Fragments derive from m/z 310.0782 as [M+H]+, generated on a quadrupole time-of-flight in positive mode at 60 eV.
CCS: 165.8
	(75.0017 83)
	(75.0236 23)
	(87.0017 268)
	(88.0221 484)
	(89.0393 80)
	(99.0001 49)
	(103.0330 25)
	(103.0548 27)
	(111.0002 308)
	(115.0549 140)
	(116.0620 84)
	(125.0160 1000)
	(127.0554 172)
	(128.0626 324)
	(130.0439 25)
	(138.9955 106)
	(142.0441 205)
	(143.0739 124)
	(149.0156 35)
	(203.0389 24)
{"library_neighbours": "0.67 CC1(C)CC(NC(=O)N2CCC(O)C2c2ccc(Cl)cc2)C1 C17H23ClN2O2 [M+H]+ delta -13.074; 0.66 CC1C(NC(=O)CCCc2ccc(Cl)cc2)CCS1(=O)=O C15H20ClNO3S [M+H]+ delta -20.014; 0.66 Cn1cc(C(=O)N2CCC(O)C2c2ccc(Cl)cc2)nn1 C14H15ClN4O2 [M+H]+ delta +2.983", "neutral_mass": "309.0703", "formula": "C14H16ClN3OS", "precursor_ion": "C14H17ClN3OS+", "groups": "alcohol; benzene ring; pyrrolidine; aryl chloride", "smiles": "c1(CC)nsc(N2CCC(O)C2c2ccc(Cl)cc2)n1"}
